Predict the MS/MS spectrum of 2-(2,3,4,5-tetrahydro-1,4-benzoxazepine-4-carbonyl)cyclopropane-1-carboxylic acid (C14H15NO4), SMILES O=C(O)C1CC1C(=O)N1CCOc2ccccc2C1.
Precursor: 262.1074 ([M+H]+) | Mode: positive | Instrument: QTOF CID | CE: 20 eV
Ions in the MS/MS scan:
262.109 0.03;
244.099 0.07;
156.066 1.00;
150.092 0.12;
138.056 0.26;
113.024 0.06;
110.060 0.05
